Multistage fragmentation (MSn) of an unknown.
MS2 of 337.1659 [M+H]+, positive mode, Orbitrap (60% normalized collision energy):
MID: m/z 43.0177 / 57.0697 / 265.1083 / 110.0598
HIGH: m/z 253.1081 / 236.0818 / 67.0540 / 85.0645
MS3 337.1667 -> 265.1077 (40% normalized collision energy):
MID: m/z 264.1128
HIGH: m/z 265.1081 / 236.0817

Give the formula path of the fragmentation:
C19H21N4O2+ -(C4H8O)-> C15H13N4O+
Molecular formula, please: C19H20N4O2
Can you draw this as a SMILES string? Oc1cccc(Nc2nc(NCC3CCCO3)c3ccccc3n2)c1
Annotated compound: GNF-Pf-2034
